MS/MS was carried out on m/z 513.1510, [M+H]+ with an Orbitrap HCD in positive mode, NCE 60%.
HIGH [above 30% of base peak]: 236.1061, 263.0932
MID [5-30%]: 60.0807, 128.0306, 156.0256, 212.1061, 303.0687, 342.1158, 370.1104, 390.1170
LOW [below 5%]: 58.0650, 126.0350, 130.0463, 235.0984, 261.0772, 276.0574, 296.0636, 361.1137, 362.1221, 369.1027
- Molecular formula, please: C24H22F2N6O3S
- Substructure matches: ketone, aniline nitrogen, sulfonamide, benzene ring, pyridine, pyrimidine, aryl fluoride
- Proposed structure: CCN(C)S(=O)(=O)Nc1ccc(F)c(C(=O)c2c[nH]c3ncc(-c4cnc(C5CC5)nc4)cc23)c1F
